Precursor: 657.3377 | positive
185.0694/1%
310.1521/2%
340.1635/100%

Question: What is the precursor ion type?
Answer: [2M+Na]+
Question: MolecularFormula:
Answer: C17H23N3O3
Question: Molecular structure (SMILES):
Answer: CC(c1nnc(-c2ccccc2)o1)N(C)CC1(O)CCOCC1
Question: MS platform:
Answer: Bruker timsTOF Pro 2
Question: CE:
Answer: 40 eV
Question: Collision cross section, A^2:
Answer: 264.6
